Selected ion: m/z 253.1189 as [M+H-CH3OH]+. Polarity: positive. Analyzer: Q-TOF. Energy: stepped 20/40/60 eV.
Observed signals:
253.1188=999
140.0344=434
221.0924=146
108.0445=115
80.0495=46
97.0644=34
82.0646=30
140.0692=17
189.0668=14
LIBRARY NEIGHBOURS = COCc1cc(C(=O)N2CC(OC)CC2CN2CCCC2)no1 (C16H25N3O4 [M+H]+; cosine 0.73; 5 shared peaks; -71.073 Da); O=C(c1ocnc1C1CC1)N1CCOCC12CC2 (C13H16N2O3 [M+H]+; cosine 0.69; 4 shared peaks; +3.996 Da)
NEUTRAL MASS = 284.1372
FORMULA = C13H20N2O5
SMILES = COCc1cc(C(=O)N2CC(OC)CC2COC)no1
